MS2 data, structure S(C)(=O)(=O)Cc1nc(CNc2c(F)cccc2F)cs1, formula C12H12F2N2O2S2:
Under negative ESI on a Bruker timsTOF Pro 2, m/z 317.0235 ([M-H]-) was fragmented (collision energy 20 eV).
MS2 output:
117.9960 202
217.0247 98 C11H6FN2S-
218.0306 89
238.0382 79 C11H8F2N2S-
263.0299 397
297.0171 359 C12H10FN2O2S2-
317.0233 999 C12H11F2N2O2S2-
CCS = 169.6
